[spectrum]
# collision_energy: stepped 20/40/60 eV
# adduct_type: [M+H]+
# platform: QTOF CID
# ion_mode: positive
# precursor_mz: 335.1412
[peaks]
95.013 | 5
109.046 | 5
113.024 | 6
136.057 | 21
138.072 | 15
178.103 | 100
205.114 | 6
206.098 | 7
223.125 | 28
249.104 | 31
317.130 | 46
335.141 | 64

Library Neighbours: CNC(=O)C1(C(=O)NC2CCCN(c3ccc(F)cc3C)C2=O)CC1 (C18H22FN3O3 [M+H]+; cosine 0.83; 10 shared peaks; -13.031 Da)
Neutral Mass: 334.1329
Candidate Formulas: C14H26ClF3OS (-1.7 ppm), C15H24F2N2S2 (-2.9 ppm), C17H19FN2O4 (+3.1 ppm), C13H25ClF2O5 (-5.8 ppm), C14H19N6O2P (+9.6 ppm); 64 CHNOPSFCl formulas within 10 ppm
Formula: C17H19FN2O4
Fragments: 317.130 C17H18FN2O3+; 249.104 C13H14FN2O2+; 223.125 C12H16FN2O+; 178.103 C11H13FN+; 136.057 C8H7FN+
Name: 1-{[1-(2-fluoro-5-methylphenyl)-2-oxopiperidin-3-yl]carbamoyl}cyclopropane-1-carboxylic acid
Smiles: Cc1ccc(F)c(N2CCCC(NC(=O)C3(C(=O)O)CC3)C2=O)c1
